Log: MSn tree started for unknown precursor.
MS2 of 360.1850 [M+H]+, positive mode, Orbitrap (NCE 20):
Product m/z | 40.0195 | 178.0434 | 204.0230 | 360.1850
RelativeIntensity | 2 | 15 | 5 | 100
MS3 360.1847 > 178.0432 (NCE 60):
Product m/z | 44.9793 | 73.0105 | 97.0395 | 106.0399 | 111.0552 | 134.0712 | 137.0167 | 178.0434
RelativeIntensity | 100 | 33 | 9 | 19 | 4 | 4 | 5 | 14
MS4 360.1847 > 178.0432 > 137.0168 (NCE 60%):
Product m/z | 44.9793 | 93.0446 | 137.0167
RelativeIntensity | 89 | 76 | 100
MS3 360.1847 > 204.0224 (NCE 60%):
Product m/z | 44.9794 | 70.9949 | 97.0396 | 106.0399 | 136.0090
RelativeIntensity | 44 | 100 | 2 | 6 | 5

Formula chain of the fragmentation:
C18H26N5OS+ -(C10H18N2O)-> C8H8N3S+ -(C2H3N)-> C6H5N2S+
C18H26N5OS+ -(C9H20N2)-> C9H6N3OS+
{"formula": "C18H25N5OS", "smiles": "Cc1nc(-c2ncccn2)sc1C(=O)NCC1CCCN(C(C)C)C1"}
